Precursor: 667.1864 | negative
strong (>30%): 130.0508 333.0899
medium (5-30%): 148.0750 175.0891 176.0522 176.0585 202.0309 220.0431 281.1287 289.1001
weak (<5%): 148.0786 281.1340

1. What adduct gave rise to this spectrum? [2M-H]-
2. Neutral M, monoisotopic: 334.0965
3. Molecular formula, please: C16H15FN2O5
4. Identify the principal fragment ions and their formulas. 202.0309 C11H5FNO2-, 176.0522 C10H7FNO-, 130.0508 C5H8NO3-
5. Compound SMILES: o1cc(CC(=O)N2CCOCC2C(=O)O)nc1-c1ccc(F)cc1
6. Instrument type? Bruker timsTOF Pro 2
7. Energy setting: stepped 20/40/60 eV
8. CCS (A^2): 243.5
